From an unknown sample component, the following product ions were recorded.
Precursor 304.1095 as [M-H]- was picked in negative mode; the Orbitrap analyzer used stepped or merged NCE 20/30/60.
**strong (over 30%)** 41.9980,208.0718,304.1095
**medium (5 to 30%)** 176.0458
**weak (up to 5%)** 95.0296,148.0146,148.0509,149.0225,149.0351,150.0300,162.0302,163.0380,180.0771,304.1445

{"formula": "C15H16FN3O3", "groups": "lactam; methoxy; urea; benzene ring; aryl fluoride", "smiles": "COCCN1CC2=C(C1=O)C(c1ccccc1F)NC(=O)N2"}
